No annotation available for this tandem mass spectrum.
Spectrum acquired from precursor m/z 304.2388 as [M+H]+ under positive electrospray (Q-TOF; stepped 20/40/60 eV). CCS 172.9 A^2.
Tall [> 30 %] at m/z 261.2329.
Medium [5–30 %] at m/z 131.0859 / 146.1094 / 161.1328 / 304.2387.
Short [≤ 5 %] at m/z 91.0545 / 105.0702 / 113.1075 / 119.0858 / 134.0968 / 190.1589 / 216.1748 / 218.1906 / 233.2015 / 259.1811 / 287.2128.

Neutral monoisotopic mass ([M+H]+): 304.2388 - 1.0073 = 303.2315 Da
The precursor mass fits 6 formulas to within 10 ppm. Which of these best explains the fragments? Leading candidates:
C18H29N3O +1.5 ppm, 100%
C15H30FN3O2 -2.2 ppm, 7%
C16H34NO2P -3.9 ppm, 5%
C11H26FN9 +6.6 ppm, 19%
Result: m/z 261.2329 explained (C17H29N2+, C18H29N3O); not explained (C11H26FN9).
Fragment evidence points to C18H29N3O; deviation +1.5 ppm, 6 rings plus double bonds.
Interpreting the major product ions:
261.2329 C17H29N2+, loss of isocyanic acid (CHNO)
161.1328 C12H17+, loss of C6H13N3O
146.1094 C11H14+, loss of C7H16N3O
131.0859 C10H11+, loss of C8H19N3O
The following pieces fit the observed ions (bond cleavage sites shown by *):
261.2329 *N1CCCN(CCc2ccc(C(C)(C)C)cc2)CC1
161.1328 *CCc1ccc(C(C)(C)C)cc1
146.1094 *Cc1ccc(C(C)(C)C)cc1
131.0859 *c1ccc(C(C)(C)C)cc1
We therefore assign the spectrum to CC(C)(C)c1ccc(CCN2CCCN(C(N)=O)CC2)cc1, a compound of formula C18H29N3O.
